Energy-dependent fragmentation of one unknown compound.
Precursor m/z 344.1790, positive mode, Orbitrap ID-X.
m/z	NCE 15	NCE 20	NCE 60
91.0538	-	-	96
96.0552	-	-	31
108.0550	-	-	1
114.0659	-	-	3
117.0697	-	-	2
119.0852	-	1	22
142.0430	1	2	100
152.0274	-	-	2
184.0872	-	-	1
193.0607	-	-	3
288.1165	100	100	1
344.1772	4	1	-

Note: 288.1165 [C15H18N3OS+] is the top peak at low CE, replaced by 142.0430 [C5H8N3S+] once the energy is high.
What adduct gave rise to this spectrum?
[M+H]+
Which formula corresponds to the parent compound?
C19H25N3OS
Best-matching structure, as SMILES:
CCC(C(=O)Nc1c2c(nn1C(C)(C)C)CSC2)c1ccccc1
